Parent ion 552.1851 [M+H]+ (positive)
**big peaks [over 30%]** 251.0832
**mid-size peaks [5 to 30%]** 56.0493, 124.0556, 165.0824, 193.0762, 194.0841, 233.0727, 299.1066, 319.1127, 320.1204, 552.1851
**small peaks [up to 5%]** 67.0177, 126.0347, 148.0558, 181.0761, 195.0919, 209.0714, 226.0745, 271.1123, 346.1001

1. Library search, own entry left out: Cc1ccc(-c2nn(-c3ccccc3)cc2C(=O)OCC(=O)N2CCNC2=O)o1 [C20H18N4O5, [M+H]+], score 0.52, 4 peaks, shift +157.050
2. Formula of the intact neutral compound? C31H23F2N5O3
3. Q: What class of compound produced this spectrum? Benzenoids > Benzene and substituted derivatives > Anilides
4. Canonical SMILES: Cc1c(C(=O)Nc2ccc(Oc3ccnc4[nH]cc(-c5ccccc5)c34)c(F)c2)c(=O)n(-c2ccc(F)cc2)n1C
5. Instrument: Orbitrap ID-X
6. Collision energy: NCE 20/45/60 merged
